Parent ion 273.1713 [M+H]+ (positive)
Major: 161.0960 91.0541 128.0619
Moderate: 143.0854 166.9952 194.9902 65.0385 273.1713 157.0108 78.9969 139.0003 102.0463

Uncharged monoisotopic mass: 272.1637
What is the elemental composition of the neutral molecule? C15H20N4O
Calculated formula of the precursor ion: C15H21N4O+
Give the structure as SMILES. CN(Cc1ncn[nH]1)C(=O)c1ccccc1C(C)(C)C
Instrument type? Orbitrap ID-X, MSn scans merged into one pseudo-MS2
CE: stepped or merged NCE 15/20/40/60
